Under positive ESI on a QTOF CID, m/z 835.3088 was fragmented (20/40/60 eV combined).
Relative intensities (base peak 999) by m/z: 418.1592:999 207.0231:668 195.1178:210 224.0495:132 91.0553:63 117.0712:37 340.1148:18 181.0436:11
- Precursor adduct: [2M+H]+
- What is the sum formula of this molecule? C24H23N3O2S
- Major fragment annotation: 195.1178 C15H15+, 117.0712 C9H9+
- Canonical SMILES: c1(C(C)(CNC(=O)c2sc3ncn(C)c(=O)c3c2C)c2ccccc2)ccccc1
